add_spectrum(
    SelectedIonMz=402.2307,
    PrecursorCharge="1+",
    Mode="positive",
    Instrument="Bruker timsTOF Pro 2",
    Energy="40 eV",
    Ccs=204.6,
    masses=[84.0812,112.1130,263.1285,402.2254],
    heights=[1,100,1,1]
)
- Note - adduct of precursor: [M+H]+
- Which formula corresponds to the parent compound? C21H28FN5O2
- Which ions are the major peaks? 112.1130 C7H14N+
- Candidate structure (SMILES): CCCn1cc(C(=O)Nc2cc(NC(=O)CN3CCCCC3C)ccc2F)cn1
